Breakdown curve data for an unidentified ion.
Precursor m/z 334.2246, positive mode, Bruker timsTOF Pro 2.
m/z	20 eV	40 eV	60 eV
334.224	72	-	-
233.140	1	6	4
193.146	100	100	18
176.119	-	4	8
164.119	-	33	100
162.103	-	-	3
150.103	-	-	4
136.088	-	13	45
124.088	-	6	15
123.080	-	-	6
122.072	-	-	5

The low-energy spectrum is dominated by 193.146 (C10H17N4+), the high-energy spectrum by 164.119 (C9H14N3+).
1. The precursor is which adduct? [M+H]+
2. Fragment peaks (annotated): 193.146 C10H17N4+; 164.119 C9H14N3+; 136.088 C7H10N3+; 124.088 C6H10N3+
3. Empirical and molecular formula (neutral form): C17H27N5O2
4. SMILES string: CC(C)(C)C(=O)NCC(=O)N1CCCC(c2nnc3n2CCC3)C1
